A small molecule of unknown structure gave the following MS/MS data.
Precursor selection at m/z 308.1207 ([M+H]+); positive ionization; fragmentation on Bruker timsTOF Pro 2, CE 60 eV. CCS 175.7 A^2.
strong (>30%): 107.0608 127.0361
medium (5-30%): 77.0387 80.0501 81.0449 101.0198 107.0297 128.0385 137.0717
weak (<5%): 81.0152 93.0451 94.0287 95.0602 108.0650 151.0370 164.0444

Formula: C15H15F2N3O2
Smiles: O=C(Cn1cc2c(n1)CCOC2)NCc1cc(F)cc(F)c1
